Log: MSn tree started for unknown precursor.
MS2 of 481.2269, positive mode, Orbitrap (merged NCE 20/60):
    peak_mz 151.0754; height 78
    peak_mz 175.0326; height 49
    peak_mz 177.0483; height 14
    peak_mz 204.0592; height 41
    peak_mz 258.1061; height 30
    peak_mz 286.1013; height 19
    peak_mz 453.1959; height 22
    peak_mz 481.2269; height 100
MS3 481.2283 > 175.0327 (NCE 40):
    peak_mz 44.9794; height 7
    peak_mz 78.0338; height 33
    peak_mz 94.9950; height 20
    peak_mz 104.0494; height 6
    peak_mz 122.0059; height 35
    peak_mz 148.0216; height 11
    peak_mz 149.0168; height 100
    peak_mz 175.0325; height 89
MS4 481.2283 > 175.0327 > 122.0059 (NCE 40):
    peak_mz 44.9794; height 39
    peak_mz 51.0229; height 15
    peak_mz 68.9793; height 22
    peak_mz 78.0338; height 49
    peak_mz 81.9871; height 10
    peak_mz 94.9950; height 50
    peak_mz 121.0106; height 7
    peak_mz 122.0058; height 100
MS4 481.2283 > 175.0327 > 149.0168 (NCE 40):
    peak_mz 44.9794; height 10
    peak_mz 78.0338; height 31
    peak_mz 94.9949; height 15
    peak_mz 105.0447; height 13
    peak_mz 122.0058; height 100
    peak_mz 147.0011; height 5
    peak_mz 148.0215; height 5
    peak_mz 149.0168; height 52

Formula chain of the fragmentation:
C26H33N4O3S+ -(C17H26N2O3)-> C9H7N2S+ -(C3H3N)-> C6H4NS+
C26H33N4O3S+ -(C17H26N2O3)-> C9H7N2S+ -(C2H2)-> C7H5N2S+
Q: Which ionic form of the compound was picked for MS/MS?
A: [M+H]+
Q: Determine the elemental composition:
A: C26H32N4O3S
Q: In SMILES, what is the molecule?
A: COc1cc(CNC(=O)C2CCN(c3nc(C4CCC4)nc4csc(C)c34)CC2)cc(OC)c1
Q: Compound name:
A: 1-{2-CYCLOBUTYL-5-METHYLTHIENO[3,4-D]PYRIMIDIN-4-YL}-N-[(3,5-DIMETHOXYPHENYL)METHYL]PIPERIDINE-4-CARBOXAMIDE
